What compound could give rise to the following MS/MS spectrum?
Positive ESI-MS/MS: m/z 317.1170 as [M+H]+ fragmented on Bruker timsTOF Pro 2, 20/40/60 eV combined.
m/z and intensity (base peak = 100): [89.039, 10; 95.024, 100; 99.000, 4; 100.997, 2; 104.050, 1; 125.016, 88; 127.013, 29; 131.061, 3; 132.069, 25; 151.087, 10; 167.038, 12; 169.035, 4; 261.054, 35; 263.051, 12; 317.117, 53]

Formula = C16H17ClN4O
Name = 5-(1-tert-butyl-1H-pyrazol-4-yl)-3-[(2-chlorophenyl)methyl]-1,2,4-oxadiazole
Smiles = c1(Cc2noc(-c3cnn(C(C)(C)C)c3)n2)ccccc1Cl
